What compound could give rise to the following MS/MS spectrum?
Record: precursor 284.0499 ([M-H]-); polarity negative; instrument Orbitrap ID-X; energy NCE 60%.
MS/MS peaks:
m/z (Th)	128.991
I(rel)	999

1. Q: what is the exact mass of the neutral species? 285.0568
2. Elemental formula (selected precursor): C13H12ClFNO3-
3. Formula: C13H13ClFNO3
4. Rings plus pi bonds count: 7
5. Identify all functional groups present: carboxylic acid; amide; benzene ring; piperidine; aryl fluoride; aryl chloride
6. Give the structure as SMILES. N1(C(=O)c2cc(Cl)ccc2F)CCCC(C(=O)O)C1
